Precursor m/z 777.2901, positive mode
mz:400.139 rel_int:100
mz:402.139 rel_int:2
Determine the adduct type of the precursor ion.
[2M+Na]+
Which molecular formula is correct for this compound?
C19H24ClN3O3
Instrument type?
Bruker timsTOF Pro 2
Energy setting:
40 eV
Collision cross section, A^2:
273.6
